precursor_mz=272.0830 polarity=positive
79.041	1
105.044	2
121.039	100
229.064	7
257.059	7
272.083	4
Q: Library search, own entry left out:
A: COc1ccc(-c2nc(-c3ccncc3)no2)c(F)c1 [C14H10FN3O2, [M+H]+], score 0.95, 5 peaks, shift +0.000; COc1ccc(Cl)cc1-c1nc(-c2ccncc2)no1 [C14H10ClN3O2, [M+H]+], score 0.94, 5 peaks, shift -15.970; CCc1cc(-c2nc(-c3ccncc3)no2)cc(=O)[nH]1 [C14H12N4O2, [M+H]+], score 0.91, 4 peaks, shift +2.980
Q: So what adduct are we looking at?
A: [M+H]+
Q: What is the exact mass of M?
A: 271.0757
Q: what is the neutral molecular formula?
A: C14H10FN3O2
Q: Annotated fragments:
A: 257.059 C13H8FN3O2+
Q: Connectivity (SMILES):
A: COc1cccc(-c2nc(-c3ccncc3)no2)c1F
Q: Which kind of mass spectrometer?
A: Orbitrap ID-X
Q: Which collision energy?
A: 45% (normalized)
